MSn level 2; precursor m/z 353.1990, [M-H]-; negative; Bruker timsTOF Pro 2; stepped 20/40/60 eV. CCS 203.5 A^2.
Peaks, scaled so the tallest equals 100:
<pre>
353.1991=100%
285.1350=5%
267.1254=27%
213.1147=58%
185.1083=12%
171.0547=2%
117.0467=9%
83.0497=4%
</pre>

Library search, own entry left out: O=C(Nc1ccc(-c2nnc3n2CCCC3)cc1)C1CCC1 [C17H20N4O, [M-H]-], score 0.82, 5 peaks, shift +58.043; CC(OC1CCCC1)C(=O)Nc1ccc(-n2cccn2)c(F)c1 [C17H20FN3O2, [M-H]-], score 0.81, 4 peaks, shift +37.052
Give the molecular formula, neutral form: C20H26N4O2
Interpreted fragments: 285.1350 C15H17N4O2-; 267.1254 C15H15N4O-; 213.1147 C12H13N4-; 83.0497 C5H7O-
What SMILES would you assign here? CC(OC1CCCC1)C(=O)Nc1ccc(-c2nnc3n2CCCC3)cc1
